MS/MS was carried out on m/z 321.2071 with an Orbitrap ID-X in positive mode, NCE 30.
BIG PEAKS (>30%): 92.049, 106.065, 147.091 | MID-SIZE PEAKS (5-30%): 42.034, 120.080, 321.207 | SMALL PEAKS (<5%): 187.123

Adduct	[M+H]+
Formula	C20H24N4
Smiles	CC(C)(C)c1nc2ccccc2n1C1CN(Cc2cccnc2)C1
